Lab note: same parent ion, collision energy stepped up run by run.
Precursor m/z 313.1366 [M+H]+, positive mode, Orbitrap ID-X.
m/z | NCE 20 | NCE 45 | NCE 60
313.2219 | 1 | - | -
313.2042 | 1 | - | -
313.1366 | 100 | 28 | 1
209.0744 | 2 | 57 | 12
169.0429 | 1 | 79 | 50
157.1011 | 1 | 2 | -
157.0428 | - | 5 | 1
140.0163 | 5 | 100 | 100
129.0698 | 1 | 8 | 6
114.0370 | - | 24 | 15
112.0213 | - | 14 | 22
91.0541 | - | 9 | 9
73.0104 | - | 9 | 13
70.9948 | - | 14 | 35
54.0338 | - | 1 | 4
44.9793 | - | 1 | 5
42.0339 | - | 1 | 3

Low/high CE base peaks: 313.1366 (C18H21N2OS+) / 140.0163 (C6H6NOS+).
FORMULA: C18H20N2OS
SMILES: Cc1nc(C)c(C(=O)N2CC3(CC(c4ccccc4)C3)C2)s1
